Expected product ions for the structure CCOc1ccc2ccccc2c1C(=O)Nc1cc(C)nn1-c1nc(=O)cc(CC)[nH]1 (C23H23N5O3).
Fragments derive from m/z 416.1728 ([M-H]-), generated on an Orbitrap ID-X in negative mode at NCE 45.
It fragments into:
```text
248.0835 : 509
246.1364 : 1000
218.1051 : 995
217.0973 : 206
177.0787 : 265
166.0987 : 474
143.0505 : 575
139.0515 : 673
```
